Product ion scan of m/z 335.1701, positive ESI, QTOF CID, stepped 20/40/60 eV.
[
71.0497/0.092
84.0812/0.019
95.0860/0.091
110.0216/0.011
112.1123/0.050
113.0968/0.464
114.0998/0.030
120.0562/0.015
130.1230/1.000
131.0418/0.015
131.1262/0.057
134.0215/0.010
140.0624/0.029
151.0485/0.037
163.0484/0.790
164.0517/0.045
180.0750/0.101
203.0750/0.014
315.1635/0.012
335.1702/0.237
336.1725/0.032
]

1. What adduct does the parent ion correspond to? [M+H]+
2. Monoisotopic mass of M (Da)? 334.1617
3. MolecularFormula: C14H21F3N4O2
4. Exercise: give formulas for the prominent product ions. 163.0484 C6H6F3N2+, 130.1230 C7H16NO+, 113.0968 C7H13O+
5. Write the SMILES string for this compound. CCC(NC(=O)NCc1cn(C)nc1C(F)(F)F)C1CCCO1
